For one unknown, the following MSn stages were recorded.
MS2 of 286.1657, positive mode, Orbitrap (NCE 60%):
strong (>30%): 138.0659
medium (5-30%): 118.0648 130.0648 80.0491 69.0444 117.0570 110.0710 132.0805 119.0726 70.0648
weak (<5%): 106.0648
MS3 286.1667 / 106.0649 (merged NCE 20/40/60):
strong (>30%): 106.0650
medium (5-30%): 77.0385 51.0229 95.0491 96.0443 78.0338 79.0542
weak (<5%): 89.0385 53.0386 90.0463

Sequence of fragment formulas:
C15H20N5O+, minus C8H12N4O gives C7H8N+
Ion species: [M+H]+
MolecularFormula: C15H19N5O
Proposed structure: Cc1cc(NC(=O)N2CCCC2c2cccnc2)n(C)n1
